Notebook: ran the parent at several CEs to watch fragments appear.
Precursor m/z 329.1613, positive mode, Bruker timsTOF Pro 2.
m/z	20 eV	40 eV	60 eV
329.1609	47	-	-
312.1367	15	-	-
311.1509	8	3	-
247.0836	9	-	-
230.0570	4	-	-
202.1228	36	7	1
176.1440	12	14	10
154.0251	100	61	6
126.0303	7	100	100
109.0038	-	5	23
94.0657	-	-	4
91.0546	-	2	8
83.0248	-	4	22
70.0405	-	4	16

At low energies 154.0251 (C5H4N3O3+) dominates the spectrum; 126.0303 (C4H4N3O2+) does so at high energies.
Adduct: [M+H]+
Fragments: 312.1367 C17H18N3O3+; 202.1228 C13H16NO+; 176.1440 C12H18N+; 154.0251 C5H4N3O3+; 126.0303 C4H4N3O2+; 109.0038 C4HN2O2+; 83.0248 C3H3N2O+
Formula: C17H20N4O3
Name: 5-amino-N-(3-cyclohexylphenyl)-2,6-dioxo-1,2,3,6-tetrahydropyrimidine-4-carboxamide
Smiles: Nc1c(C(=O)Nc2cccc(C3CCCCC3)c2)[nH]c(=O)[nH]c1=O
